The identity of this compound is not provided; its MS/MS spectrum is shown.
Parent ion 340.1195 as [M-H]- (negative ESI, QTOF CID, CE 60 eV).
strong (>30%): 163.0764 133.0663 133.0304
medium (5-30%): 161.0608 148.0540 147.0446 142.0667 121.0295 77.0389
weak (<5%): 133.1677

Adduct [M-H]- -> M = 340.1195 + 1.0073 = 341.1268 Da
Candidate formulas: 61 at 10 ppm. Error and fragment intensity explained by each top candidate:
C12H19N7O3S -0.7 ppm, 99%
C19H19NO5 +1.3 ppm, 99%
C16H20FNO6 -2.0 ppm, 99%
C12H17ClFN9 -3.4 ppm, 99%
C14H20ClN5O3 +3.8 ppm, 99%
Coverage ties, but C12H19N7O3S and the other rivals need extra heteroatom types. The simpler C19H19NO5 is right (+1.3 ppm; RDBE 11).
Fragment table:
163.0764 C10H11O2-, loss of C9H7NO3
161.0608 C10H9O2-, loss of C9H9NO3
148.0540 C9H8O2-, loss of C10H10NO3
133.0663 C9H9O-, loss of C10H9NO4
133.0304 C8H5O2-, loss of C11H13NO3
121.0295 C7H5O2-, loss of C12H13NO3
77.0389 C6H5-, loss of C13H13NO5
Substructure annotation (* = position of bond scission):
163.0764 *C1COc2cc(OC)ccc2C1
161.0608 *C1COc2cc(OC)ccc2C1
148.0540 *Oc1ccc2c(c1)OCC(*)C2
133.0663 *c1ccc2c(c1)OCC(*)C2
Record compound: 3-{[(7-methoxy-3,4-dihydro-2H-1-benzopyran-3-yl)formamido]methyl}benzoic acid [C19H19NO5] COc1ccc2c(c1)OCC(C(=O)NCc1cccc(C(=O)O)c1)C2
